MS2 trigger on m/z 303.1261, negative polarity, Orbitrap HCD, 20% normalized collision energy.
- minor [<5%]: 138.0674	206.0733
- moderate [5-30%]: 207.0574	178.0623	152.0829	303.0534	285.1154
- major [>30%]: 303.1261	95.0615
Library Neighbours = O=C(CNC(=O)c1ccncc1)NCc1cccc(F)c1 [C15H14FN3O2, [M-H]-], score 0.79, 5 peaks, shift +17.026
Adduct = [M-H]-
Formula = C15H17FN4O2
Precursor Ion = C15H16FN4O2-
Fragments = 285.1154 C15H14FN4O-; 178.0623 C8H8N3O2-; 152.0829 C7H10N3O-; 138.0674 C6H8N3O-; 95.0615 C5H7N2-
Smiles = Cc1nc(N)n(CC(=O)NCc2ccc(F)cc2)c(=O)c1C
